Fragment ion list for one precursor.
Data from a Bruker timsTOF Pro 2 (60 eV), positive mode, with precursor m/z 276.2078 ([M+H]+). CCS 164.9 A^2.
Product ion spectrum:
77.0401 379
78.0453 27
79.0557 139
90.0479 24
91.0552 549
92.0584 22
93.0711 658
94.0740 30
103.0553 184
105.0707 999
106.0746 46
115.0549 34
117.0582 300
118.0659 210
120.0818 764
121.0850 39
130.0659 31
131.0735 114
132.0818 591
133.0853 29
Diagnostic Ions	91.0552 = benzyl/tropylium; 77.0401 = phenyl
Formula	C16H25N3O
Name	2-amino-N-({2-[(3-methylpiperidin-1-yl)methyl]phenyl}methyl)acetamide
Smiles	CC1CCCN(Cc2ccccc2CNC(=O)CN)C1
